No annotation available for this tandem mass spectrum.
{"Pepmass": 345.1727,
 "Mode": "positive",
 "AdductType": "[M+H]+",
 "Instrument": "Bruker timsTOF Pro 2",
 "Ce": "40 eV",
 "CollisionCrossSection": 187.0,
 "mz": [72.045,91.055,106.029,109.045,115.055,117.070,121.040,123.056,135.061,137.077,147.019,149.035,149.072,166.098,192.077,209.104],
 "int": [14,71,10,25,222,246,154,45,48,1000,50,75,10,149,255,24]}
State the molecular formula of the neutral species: C18H21FN4O2. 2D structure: Cc1cc(F)ccc1C(C)NC(=O)Nc1ccc(C(=O)N(C)C)cn1. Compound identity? 6-({[(1R)-1-(4-fluoro-2-methylphenyl)ethyl]carbamoyl}amino)-N,N-dimethylpyridine-3-carboxamide.
